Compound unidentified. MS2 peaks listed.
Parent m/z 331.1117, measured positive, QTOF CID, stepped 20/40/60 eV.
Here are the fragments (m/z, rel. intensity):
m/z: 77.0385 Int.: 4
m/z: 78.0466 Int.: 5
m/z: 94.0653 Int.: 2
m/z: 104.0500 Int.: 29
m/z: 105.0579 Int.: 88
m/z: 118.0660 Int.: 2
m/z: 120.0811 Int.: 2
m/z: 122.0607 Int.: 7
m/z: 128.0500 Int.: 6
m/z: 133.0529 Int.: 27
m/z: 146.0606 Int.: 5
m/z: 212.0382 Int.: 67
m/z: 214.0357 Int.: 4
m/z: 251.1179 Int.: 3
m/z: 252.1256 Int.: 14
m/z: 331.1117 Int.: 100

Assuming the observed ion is [M+H]+, M is 331.1117 - 1.0073 = 330.1044 Da.
Mass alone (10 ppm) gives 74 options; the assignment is C17H18N2O3S, error +1.8 ppm, RDBE 10.
Identify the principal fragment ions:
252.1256 C16H16N2O+, loss of CH3O2S
212.0382 C9H10NO3S+, loss of C8H9N
133.0529 C8H7NO+, loss of C9H12NO2S
128.0500 C9H6N+, loss of C8H13NO3S
105.0579 C7H7N+, loss of C10H12NO3S
104.0500 C7H6N+, loss of C10H13NO3S
78.0466 C6H6+, loss of C11H13N2O3S
These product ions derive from Cc1ccc(C(=O)N2CCc3ccccc32)cc1NS(C)(=O)=O, molecular formula C17H18N2O3S.
